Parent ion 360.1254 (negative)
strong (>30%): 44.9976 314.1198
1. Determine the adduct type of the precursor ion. [M+HCOO]-
2. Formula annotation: C18H18FNO3
3. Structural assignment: O=C(Cc1ccc(F)cc1)Nc1cccc(C2OCCCO2)c1
4. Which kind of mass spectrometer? Orbitrap ID-X
5. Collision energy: NCE 15
